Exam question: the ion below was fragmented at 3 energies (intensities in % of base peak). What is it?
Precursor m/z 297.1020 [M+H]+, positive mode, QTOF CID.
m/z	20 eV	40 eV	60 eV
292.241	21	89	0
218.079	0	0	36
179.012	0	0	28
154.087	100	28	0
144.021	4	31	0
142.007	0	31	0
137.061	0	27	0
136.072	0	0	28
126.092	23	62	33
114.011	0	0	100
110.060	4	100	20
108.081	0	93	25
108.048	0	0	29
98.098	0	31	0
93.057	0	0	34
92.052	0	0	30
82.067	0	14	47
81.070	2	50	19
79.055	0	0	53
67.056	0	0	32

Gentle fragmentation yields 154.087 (C8H12NO2+) as the main ion, while stronger fragmentation makes 114.011 (C5H5ClN+) the main ion.
{"fragments": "218.079 C12H12NO3+, 154.087 C8H12NO2+, 144.021 C6H7ClNO+, 142.007 C6H5ClNO+, 137.061 C8H9O2+, 126.092 C7H12NO+, 114.011 C5H5ClN+, 110.060 C6H8NO+", "formula": "C14H17ClN2O3", "smiles": "CCC1CC(C(=O)Nc2cccc(Cl)c2O)CC(=O)N1"}
